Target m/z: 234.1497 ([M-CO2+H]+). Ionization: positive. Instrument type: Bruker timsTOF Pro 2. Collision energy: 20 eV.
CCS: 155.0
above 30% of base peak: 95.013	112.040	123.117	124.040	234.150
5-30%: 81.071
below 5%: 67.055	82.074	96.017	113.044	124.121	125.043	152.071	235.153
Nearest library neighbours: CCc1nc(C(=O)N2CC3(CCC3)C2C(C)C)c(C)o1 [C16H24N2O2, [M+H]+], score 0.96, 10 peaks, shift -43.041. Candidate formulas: C8H19N7O2S (+0.6 ppm), C15H19NO4 (+3.0 ppm), C10H19F4NO3 (+7.7 ppm), C15H20ClN3 (-8.4 ppm), C6H18F3N7S (+9.4 ppm); 16 CHNOPSFCl formulas within 10 ppm. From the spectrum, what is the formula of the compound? C15H19NO4. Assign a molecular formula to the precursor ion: C14H20NO2+. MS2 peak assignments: 124.040 C6H6NO2+, 112.040 C5H6NO2+, 95.013 C5H3O2+. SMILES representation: CC1CN(C(=O)Cc2cccc(C(=O)O)c2)CCCO1. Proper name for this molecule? 3-[2-(2-methyl-1,4-oxazepan-4-yl)-2-oxoethyl]benzoic acid.
